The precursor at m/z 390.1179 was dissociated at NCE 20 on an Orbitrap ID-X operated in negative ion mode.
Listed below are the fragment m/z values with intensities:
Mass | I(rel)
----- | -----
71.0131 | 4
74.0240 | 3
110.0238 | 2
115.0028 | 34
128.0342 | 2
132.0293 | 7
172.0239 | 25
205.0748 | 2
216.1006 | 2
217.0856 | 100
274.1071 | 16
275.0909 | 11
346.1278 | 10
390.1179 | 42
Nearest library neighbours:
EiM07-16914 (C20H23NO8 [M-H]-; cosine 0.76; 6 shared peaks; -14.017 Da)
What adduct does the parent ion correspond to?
[M-H]-
Candidate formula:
C19H21NO8
Structure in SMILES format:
CCCc1cc(=O)oc2c(C)c(OCC(=O)NC(CC(=O)O)C(=O)O)ccc12
Which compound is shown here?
EiM07-16913
